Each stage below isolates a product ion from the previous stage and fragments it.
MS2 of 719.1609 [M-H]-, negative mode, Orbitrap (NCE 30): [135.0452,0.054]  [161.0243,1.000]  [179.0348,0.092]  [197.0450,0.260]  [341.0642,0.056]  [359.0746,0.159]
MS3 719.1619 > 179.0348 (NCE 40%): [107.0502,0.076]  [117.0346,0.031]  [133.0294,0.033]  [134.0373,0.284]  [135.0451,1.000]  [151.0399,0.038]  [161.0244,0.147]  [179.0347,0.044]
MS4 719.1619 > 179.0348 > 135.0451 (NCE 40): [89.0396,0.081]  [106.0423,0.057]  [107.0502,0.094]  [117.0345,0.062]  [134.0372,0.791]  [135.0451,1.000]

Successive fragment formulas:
C36H31O16- -(C27H24O12)-> C9H7O4- -(CO2)-> C8H7O2-
{"formula": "C36H32O16", "smiles": "O=C(O)C(Cc1ccc(O)c(O)c1)OC(=O)C1C(C(=O)OC(Cc2ccc(O)c(O)c2)C(=O)O)C(c2ccc(O)c(O)c2)C1c1ccc(O)c(O)c1", "name": "Sagerinic acid", "reported_from": "Salvia officinalis"}
